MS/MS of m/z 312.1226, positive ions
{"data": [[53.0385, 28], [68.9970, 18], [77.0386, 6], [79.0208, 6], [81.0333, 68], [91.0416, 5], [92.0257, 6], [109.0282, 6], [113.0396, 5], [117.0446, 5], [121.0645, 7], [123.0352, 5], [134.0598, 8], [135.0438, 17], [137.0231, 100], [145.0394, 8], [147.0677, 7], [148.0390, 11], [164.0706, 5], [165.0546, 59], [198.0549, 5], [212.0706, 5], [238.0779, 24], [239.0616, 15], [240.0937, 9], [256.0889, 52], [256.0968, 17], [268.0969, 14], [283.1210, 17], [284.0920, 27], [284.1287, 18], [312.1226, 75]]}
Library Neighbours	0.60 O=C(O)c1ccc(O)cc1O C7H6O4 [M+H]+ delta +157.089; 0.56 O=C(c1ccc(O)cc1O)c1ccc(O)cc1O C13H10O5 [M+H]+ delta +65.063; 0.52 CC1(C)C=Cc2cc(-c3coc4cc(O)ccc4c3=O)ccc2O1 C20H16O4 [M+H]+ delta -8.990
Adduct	[M+H]+
Neutral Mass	311.1158
Formula	C18H17NO4
Precursor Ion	C18H18NO4+
Fragments	284.1287 C17H18NO3+; 284.0920 C16H14NO4+; 283.1210 C17H17NO3+; 268.0969 C16H14NO3+; 256.0968 C15H14NO3+; 148.0390 C8H6NO2+; 135.0438 C8H7O2+; 81.0333 C5H5O+
Rdbe	11
Smiles	CCOc1ccc(-c2oncc2-c2ccc(OC)cc2)c(O)c1
Instrument	Orbitrap ID-X, MSn scans merged into one pseudo-MS2
Collision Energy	merged NCE 20/30/40/60
